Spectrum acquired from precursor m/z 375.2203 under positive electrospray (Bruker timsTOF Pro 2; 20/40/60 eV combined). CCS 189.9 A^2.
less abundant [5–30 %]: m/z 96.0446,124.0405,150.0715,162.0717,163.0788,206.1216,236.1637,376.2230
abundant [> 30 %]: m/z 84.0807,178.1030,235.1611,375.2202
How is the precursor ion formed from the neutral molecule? [M+H]+
Give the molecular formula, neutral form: C20H27FN4O2
SMILES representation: CCN1CCN(c2ccc(F)cc2C(C)NC(=O)c2oc(C)nc2C)CC1
